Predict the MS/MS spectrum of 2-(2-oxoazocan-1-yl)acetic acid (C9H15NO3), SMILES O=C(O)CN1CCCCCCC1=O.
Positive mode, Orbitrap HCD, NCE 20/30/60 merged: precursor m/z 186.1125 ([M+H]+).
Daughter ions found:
mz,intensity,formula
42.0337,6,C2H4N+
44.0494,14,C2H6N+
55.0177,10,C3H3O+
55.0541,20,C4H7+
58.0285,5,C2H4NO+
67.0540,4,C5H7+
70.0649,5,C4H8N+
81.0696,3,C6H9+
83.0852,4,C6H11+
93.0696,4,C7H9+
95.0852,3,C7H11+
96.0805,7,C6H10N+
112.1118,45,C7H14N+
140.1069,100,C8H14NO+
168.1022,23,C9H14NO2+
186.1127,17,C9H16NO3+
